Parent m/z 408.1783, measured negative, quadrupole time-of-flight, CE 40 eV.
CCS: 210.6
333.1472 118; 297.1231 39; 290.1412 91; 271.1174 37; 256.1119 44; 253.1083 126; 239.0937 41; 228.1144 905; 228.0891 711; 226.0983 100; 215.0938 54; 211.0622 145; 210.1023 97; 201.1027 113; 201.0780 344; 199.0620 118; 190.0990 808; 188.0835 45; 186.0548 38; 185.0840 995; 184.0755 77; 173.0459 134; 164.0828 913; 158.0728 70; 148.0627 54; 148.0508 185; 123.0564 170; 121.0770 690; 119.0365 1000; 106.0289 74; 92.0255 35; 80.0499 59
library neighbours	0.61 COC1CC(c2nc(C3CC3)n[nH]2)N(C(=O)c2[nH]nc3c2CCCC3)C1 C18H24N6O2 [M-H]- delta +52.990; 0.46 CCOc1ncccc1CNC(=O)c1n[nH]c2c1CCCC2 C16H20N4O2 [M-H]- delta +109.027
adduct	[M-H]-
formula	C20H23N7O3
precursor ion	C20H22N7O3-
rdbe	13
groups	amide; methoxy; piperidine; pyrazole
smiles	COC1(c2nc(-c3cnccn3)no2)CCN(C(=O)c2[nH]nc3c2CCCC3)CC1
name	3-{4-methoxy-4-[3-(pyrazin-2-yl)-1,2,4-oxadiazol-5-yl]piperidine-1-carbonyl}-4,5,6,7-tetrahydro-2H-indazole
